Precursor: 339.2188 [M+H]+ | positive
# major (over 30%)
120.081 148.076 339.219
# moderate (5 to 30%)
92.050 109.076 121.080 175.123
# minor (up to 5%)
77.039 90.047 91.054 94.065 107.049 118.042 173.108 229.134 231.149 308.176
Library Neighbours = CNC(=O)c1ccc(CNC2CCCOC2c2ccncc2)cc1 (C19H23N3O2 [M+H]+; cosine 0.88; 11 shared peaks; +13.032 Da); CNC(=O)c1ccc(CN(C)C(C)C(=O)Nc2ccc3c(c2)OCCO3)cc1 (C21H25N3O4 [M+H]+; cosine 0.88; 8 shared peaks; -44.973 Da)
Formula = C20H26N4O
Precursor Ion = C20H27N4O+
Diagnostic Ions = 91.054 = benzyl/tropylium
Smiles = CNC(=O)c1ccc(CN2CCC(CNc3cccc(C)n3)C2)cc1
Name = N-methyl-4-[(3-{[(6-methylpyridin-2-yl)amino]methyl}pyrrolidin-1-yl)methyl]benzamide
Instrument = Bruker timsTOF Pro 2
Collision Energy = 20/40/60 eV combined
Ccs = 179.8
